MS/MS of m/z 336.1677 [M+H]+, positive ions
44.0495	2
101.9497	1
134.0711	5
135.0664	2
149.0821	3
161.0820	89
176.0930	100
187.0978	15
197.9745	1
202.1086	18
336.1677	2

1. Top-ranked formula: C16H17N9
2. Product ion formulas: 202.1086 C10H12N5+; 176.0930 C8H10N5+; 161.0820 C8H9N4+
3. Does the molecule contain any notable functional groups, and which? piperazine, imidazole, pyrazole, pyrimidine
4. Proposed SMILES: Cn1cnc2c(N3CCN(c4ccn5nccc5n4)CC3)ncnc21
5. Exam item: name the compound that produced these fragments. 9-methyl-6-(4-{pyrazolo[1,5-a]pyrimidin-5-yl}piperazin-1-yl)-9H-purine
6. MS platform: Orbitrap ID-X
7. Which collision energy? NCE 45
